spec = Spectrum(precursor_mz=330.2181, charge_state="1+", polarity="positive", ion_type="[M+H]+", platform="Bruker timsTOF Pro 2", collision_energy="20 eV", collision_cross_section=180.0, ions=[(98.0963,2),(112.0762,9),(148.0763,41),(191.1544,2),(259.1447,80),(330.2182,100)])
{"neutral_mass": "329.2103", "precursor_ion": "C19H28N3O2+", "neutral_losses": "C4H9N (pyrrolidine) to 259.1447", "formula": "C19H27N3O2", "rdbe": "8", "name": "1-methyl-6-oxo-N-phenyl-N-[2-(pyrrolidin-1-yl)ethyl]piperidine-2-carboxamide", "smiles": "C1CCCN1CCN(C(=O)C1CCCC(=O)N1C)c1ccccc1"}
